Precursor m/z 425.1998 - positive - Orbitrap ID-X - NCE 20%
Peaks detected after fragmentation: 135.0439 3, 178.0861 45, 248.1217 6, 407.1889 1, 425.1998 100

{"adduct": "[M+H]+", "candidate_formulas": "C18H34ClF4O2P (+1.0 ppm), C15H24N10O5 (-1.4 ppm), C23H28N4O2S (-1.8 ppm); 70 CHNOPSFCl formulas within 5 ppm", "formula": "C23H28N4O2S", "smiles": "COc1ccc(C(=O)NCCN2CCN(c3nc4c(C)c(C)ccc4s3)CC2)cc1"}
